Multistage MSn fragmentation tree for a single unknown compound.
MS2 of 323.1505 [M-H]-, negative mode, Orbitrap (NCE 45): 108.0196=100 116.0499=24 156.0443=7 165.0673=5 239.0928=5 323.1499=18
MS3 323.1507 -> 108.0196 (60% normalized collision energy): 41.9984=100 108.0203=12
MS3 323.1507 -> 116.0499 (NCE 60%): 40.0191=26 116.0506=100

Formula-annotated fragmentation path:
C18H19N4O2- -(C14H17NO)-> C4H2N3O-
C18H19N4O2- -(C10H13N3O2)-> C8H6N-
Identify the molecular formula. C18H20N4O2. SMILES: O=C(Cn1ccc2ccccc21)Nc1cnn(C2CCOCC2)c1.
